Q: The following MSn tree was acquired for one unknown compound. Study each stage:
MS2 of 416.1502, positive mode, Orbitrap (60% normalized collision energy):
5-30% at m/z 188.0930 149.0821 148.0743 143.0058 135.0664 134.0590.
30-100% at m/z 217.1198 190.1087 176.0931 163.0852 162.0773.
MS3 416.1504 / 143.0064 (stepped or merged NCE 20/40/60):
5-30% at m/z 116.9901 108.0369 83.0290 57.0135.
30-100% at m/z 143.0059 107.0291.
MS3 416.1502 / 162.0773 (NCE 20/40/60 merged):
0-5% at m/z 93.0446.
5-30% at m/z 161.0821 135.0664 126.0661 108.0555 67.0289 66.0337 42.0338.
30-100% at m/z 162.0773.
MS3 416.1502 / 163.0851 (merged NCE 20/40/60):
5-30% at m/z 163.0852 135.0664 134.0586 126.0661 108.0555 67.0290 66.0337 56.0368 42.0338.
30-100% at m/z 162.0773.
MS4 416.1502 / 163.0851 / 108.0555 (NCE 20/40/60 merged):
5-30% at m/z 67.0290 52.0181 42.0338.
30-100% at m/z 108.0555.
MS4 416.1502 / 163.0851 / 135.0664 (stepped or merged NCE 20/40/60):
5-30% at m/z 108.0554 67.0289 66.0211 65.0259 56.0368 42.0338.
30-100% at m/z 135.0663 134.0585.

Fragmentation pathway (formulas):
C18H22N7O3S+, minus C11H14N2O3S gives C7H8N5+
C18H22N7O3S+, minus C11H13N2O3S gives C7H9N5+, minus CH2N gives C6H7N4+
Question: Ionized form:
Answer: [M+H]+
Question: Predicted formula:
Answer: C18H21N7O3S
Question: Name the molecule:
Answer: N-{4-[(4-{3-METHYL-[1,2,4]TRIAZOLO[4,3-B]PYRIDAZIN-7-YL}PIPERAZIN-1-YL)SULFONYL]PHENYL}ACETAMIDE
Question: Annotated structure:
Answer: CC(=O)Nc1ccc(S(=O)(=O)N2CCN(c3cnn4c(C)nnc4c3)CC2)cc1
